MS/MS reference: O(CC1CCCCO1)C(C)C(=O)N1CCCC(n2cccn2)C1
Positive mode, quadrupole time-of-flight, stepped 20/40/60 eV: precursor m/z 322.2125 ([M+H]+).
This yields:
81.071/15 "C6H9+"
84.082/19 "C5H10N+"
99.082/22 "C6H11O+"
110.097/17 "C7H12N+"
143.108/15 "C8H15O2+"
206.130/22 "C11H16N3O+"
322.213/100 "C17H28N3O3+"
